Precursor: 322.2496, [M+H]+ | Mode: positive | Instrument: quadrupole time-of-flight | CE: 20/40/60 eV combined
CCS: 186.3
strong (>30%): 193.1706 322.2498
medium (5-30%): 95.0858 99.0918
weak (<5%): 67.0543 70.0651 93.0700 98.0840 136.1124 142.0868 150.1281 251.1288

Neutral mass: 321.2416
Major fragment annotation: 193.1706 C12H21N2+; 136.1124 C9H14N+; 99.0918 C5H11N2+; 95.0858 C7H11+; 70.0651 C4H8N+
Assign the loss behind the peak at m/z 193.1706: C6H11NO2
What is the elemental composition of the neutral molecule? C18H31N3O2
What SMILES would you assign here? O=C(CCN1CCN(C2CC3CCC2C3)CC1)N1CCOCC1
